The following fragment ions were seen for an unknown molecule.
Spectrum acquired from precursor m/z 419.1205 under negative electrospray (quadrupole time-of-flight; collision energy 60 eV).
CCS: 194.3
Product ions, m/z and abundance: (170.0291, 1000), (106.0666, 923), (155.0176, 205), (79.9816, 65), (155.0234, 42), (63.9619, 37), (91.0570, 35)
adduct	[M-H]-
formula	C21H25ClN2O3S
smiles	Cc1ccc(S(=O)(=O)N2CCC(C(=O)NC(C)c3ccc(Cl)cc3)CC2)cc1
